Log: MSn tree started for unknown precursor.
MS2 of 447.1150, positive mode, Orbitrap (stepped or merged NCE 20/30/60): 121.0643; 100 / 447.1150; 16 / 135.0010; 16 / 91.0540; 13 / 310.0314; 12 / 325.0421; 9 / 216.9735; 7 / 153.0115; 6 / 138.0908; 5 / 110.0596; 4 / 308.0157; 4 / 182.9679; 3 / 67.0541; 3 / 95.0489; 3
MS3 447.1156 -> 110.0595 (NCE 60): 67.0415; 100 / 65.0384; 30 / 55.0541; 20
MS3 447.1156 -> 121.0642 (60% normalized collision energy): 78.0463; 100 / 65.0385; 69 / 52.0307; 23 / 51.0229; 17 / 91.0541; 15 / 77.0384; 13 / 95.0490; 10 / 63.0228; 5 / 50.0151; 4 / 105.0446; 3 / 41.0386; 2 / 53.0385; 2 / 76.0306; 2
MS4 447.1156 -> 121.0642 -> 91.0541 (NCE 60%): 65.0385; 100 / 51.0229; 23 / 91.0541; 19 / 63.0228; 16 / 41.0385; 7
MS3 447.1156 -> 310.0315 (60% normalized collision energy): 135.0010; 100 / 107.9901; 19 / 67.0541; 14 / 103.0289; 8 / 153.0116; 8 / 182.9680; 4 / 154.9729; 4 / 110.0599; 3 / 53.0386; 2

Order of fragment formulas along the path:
C20H23N4O4S2+ -(C14H15N3O3S2)-> C6H8NO+
C20H23N4O4S2+ -(C12H14N4O3S2)-> C8H9O+ -(CH2O)-> C7H7+
C20H23N4O4S2+ -(C8H11NO)-> C12H12N3O3S2+
Q: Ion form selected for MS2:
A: [M+H]+
Q: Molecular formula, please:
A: C20H22N4O4S2
Q: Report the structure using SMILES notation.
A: COc1cccc(CNC(=O)C2CCCN(S(=O)(=O)c3cccc4nsnc34)C2)c1
Q: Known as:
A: 1-(2,1,3-benzothiadiazol-4-ylsulfonyl)-N-(3-methoxybenzyl)-3-piperidinecarboxamide
